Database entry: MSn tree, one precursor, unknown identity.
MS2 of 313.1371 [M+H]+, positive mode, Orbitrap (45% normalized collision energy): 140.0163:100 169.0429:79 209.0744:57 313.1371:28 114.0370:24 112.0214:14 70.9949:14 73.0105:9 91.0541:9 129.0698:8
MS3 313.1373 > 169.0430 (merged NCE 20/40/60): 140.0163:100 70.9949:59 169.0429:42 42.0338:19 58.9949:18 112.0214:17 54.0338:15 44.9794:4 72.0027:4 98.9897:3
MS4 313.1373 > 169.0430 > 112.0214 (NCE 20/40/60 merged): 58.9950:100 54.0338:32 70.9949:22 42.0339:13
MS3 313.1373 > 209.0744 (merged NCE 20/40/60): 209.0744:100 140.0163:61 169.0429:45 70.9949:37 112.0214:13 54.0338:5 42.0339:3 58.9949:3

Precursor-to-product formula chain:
C18H21N2OS+ -(C11H12)-> C7H9N2OS+ -(C2H3NO)-> C5H6NS+
C18H21N2OS+ -(C8H8)-> C10H13N2OS+
{"formula": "C18H20N2OS", "smiles": "Cc1nc(C)c(C(=O)N2CC3(CC(c4ccccc4)C3)C2)s1"}
